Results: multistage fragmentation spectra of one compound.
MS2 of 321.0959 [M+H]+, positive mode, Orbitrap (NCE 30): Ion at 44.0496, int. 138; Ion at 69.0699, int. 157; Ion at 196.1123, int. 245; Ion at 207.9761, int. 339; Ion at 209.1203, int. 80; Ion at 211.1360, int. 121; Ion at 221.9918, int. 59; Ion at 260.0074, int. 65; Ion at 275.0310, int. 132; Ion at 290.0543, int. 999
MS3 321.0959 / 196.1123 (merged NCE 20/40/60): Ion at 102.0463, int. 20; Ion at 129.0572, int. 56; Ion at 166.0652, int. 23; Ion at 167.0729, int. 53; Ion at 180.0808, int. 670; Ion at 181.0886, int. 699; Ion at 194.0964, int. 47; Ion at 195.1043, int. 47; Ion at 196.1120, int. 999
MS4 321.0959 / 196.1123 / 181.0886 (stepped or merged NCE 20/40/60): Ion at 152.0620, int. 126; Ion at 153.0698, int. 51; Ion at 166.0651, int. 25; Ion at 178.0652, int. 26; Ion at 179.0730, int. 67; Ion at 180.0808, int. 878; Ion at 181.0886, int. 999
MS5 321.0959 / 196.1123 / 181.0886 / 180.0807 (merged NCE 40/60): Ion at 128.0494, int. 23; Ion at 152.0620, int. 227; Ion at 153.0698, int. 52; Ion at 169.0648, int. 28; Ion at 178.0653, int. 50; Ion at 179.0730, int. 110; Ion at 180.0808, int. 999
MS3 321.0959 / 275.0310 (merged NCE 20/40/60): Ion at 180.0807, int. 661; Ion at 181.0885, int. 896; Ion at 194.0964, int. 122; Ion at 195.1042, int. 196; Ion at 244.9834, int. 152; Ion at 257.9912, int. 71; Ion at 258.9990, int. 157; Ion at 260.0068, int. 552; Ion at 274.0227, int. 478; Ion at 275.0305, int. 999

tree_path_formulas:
C16H22BrN2+, minus C2H8BrN gives C14H14N+, minus CH3 gives C13H11N+, minus H gives C13H10N+
C16H22BrN2+, minus C2H8N gives C14H14BrN+
{"formula": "C16H21BrN2", "class": "Organoheterocyclic compounds > Indoles and derivatives > Tryptamines and derivatives", "smiles": "C=CC(C)(C)c1[nH]c2cc(Br)ccc2c1CCNC", "name": "desformylflustrabromine", "main_genus": "Flustra"}
